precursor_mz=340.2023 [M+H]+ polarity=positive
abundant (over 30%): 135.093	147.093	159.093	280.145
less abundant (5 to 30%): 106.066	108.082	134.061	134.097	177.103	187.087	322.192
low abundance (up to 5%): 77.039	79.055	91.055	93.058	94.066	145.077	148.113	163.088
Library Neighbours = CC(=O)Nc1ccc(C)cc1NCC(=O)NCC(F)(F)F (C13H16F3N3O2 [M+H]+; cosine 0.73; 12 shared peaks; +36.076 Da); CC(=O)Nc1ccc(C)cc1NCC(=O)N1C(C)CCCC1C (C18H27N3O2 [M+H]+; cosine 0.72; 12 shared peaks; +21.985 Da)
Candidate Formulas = C20H25N3O2 (+1.0 ppm), C15H25F4N3O (+4.9 ppm), C13H22FN9O (+5.6 ppm); 29 CHNOPSFCl formulas within 10 ppm
Formula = C20H25N3O2
Smiles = CC(=O)Nc1ccc(C)cc1NCC(=O)N(c1ccccc1)C(C)C
Instrument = Bruker timsTOF Pro 2
Collision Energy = 40 eV
Ccs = 184.2
